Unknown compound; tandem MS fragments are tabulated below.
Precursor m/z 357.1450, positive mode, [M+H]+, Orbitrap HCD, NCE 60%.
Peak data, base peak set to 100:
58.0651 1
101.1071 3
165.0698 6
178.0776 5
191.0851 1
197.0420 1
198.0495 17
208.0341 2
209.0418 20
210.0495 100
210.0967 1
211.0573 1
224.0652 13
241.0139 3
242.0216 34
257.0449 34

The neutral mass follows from [M+H]+ as 357.1450 - 1.0073 = 356.1377 Da.
Filtering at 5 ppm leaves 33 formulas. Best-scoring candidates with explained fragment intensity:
C12H20N8O3S -0.5 ppm, 96%
C20H24N2S2 -1.0 ppm, 100%
C22H25ClS +3.3 ppm, 69%
C14H21ClN6O3 +3.8 ppm, 65%
C13H21N6O4P +4.3 ppm, 67%
The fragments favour C20H24N2S2 (-1.0 ppm; RDBE 10).
Assign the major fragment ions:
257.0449 C15H13S2+, loss of C5H12N2
242.0216 C14H10S2+, loss of C6H15N2
210.0495 C14H10S+, loss of C6H15N2S
209.0418 C14H9S+, loss of C6H16N2S
198.0495 C13H10S+, loss of C7H15N2S
To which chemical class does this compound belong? Benzothiepins / Dibenzothiepins
Formula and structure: C20H24N2S2; CSc1ccc2c(c1)C(N1CCN(C)CC1)Cc1ccccc1S2
